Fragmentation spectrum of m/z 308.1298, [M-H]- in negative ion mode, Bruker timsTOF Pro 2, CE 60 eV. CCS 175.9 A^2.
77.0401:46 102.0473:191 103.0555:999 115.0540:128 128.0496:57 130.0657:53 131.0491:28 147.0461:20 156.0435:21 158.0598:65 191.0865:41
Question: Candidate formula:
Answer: C19H19NO3
Question: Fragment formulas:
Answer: 158.0598 C10H8NO-; 128.0496 C9H6N-; 115.0540 C9H7-; 103.0555 C8H7-; 102.0473 C8H6-
Question: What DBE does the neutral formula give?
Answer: 11
Question: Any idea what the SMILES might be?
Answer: c1(CC)ccccc1C(=O)N1CCc2cccc(C(=O)O)c2C1
